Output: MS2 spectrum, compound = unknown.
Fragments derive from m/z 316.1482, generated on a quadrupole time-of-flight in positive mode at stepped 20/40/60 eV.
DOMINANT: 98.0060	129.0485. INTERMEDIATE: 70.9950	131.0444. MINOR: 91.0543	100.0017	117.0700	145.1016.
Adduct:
[M+H]+
Assigned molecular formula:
C17H21N3OS
Identify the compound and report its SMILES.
c1ccc2c(c1)C(CNC(=O)N(C)Cc1cscn1)CCC2
